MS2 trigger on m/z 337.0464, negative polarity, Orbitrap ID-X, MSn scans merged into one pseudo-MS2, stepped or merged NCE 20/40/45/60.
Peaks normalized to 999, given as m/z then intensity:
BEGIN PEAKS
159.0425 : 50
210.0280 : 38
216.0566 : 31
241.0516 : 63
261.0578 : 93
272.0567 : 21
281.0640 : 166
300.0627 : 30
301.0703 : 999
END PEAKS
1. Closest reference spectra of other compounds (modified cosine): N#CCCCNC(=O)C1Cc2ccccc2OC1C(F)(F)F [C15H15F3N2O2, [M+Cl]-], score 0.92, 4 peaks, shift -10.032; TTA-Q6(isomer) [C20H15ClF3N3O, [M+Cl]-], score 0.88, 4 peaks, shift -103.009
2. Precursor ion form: [M+Cl]-
3. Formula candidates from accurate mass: C7H13F3N6O2S (-0.9 ppm), C8H15FN2O9 (+2.8 ppm), C15H9F3N4 (-3.1 ppm); 29 CHNOPSFCl formulas within 5 ppm
4. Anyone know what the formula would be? C15H9F3N4
5. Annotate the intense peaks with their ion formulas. 301.0703 C15H8F3N4-; 281.0640 C15H7F2N4-; 261.0578 C15H6FN4-
6. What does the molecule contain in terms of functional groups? benzene ring, imidazole, trifluoromethyl
7. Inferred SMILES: c1(-c2nc3ccccc3[nH]2)ccc2nc(C(F)(F)F)[nH]c2c1
